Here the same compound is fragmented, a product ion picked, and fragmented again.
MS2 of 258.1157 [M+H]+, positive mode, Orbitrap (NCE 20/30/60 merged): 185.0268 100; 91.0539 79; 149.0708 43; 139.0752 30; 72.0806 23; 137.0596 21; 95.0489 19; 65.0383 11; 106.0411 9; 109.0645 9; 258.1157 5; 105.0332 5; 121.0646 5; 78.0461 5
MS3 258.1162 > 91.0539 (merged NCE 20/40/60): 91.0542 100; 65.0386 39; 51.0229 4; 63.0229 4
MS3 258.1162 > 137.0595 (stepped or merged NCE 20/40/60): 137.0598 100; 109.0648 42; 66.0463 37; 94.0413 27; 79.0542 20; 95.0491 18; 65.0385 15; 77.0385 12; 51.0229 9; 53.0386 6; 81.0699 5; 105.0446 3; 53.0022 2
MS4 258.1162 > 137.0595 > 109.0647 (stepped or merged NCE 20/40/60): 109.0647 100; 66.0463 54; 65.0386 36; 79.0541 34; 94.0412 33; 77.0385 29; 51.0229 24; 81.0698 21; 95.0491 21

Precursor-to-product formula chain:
C12H20NO3S+ -(C5H13NO3S)-> C7H7+
Candidate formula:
C12H19NO3S
Identify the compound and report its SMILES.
CCN(CC)S(=O)(=O)c1ccc(OC)c(C)c1
